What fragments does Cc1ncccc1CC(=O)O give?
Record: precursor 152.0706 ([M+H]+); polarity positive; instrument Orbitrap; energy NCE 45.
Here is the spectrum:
mz 93.0571 abund 2 "C6H7N+"
mz 106.0649 abund 19 "C7H8N+"
mz 107.0727 abund 100 "C7H9N+"
mz 134.0599 abund 9 "C8H8NO+"
mz 152.0706 abund 17 "C8H10NO2+"
